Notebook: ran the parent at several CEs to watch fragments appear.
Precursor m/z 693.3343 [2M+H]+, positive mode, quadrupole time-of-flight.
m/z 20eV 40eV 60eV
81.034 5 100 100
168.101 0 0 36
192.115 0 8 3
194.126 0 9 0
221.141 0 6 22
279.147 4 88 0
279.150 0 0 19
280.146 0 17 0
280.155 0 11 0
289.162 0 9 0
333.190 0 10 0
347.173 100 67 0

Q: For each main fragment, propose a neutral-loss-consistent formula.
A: 279.147 C13H19N4O3+, 221.141 C11H17N4O+, 168.101 C9H14NO2+, 81.034 C5H5O+
Q: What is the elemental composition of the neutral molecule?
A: C17H22N4O4
Q: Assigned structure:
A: Cn1c(C2C(C3CC3)CCN2C(=O)COCc2ccco2)n[nH]c1=O
